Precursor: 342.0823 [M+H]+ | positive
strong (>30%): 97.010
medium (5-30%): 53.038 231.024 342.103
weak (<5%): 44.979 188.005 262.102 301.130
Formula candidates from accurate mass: C16H18ClFNO2P (+0.7 ppm), C15H19NO4S2 (-1.5 ppm), C7H12F5N5O5 (-2.5 ppm), C14H17FN3O2PS (-3.8 ppm); 44 CHNOPSFCl formulas within 5 ppm. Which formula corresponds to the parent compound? C15H19NO4S2. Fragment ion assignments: 97.010 C5H5S+. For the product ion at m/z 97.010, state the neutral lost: C10H15NO4S. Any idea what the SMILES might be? CCOc1ccc(OCC)c(S(=O)(=O)NCc2cccs2)c1. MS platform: Orbitrap ID-X. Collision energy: merged NCE 20/30/60.
